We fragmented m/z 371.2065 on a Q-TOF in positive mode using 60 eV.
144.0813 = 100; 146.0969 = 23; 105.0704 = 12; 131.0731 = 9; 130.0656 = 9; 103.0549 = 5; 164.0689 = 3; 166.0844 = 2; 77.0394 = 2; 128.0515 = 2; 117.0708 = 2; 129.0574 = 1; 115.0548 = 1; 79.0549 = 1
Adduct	[M+H]+
Formula	C18H25F3N4O
Fragments	146.0969 C10H12N+, 144.0813 C10H10N+, 105.0704 C8H9+
Groups	tertiary amine, urea, benzene ring, pyrrolidine, trifluoromethyl
Smiles	CN1Cc2ccccc2C(NC(=O)NCC2CCN(CC(F)(F)F)C2)C1
